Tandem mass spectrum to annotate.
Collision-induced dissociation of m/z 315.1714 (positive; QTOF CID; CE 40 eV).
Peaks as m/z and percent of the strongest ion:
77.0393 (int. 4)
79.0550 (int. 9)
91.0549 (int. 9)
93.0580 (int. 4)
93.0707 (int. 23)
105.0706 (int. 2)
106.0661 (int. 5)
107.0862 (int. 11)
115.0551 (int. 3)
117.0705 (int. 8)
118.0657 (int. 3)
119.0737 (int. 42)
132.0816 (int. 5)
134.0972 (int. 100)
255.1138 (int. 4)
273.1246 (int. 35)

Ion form [M+H]+; neutral M computed as 315.1714 - 1.0073 = 314.1641.
Candidate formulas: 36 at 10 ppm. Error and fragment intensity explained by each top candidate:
C18H22N2O3 +3.4 ppm, 100%
C16H24F2N2S +4.1 ppm, 99%
C12H23N6O2P +6.7 ppm, 100%
Rather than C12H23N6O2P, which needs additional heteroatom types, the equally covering C18H22N2O3 is selected (+3.4 ppm, RDBE 9).
Sub-formulas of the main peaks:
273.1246 C15H17N2O3+, loss of propene (C3H6)
134.0972 C9H12N+, loss of C9H11NO3
132.0816 C9H10N+, loss of C9H13NO3
119.0737 C8H9N+, loss of C10H14NO3
117.0705 C9H9+, loss of C9H14N2O3
106.0661 C7H8N+, loss of C11H15NO3
91.0549 C7H7+, loss of C11H16N2O3
The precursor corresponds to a C18H22N2O3 species with structure n1c(Cn2ccc(C(=O)OC(C)C)cc2=O)cccc1C(C)C.
